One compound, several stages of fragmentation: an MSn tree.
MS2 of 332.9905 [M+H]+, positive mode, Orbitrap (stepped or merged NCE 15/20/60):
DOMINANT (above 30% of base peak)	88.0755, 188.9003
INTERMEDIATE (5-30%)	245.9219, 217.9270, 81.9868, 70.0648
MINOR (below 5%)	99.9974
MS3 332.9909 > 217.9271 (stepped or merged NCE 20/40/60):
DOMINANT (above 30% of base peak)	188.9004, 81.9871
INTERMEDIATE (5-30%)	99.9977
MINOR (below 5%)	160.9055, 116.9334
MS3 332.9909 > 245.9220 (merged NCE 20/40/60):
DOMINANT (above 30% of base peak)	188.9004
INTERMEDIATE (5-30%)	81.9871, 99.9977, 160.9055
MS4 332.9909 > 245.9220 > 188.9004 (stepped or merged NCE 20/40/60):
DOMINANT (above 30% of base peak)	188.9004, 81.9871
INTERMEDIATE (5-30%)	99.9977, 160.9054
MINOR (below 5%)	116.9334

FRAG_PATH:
C11H14BrN2O3S+ -(C5H9NO2)-> C6H5BrNOS+
C11H14BrN2O3S+ -(C4H9NO)-> C7H5BrNO2S+ -(C2H3NO)-> C5H2BrOS+
Formula	C11H13BrN2O3S
Smiles	Brc1cc(C(=O)NCC(=O)N2CCOCC2)cs1
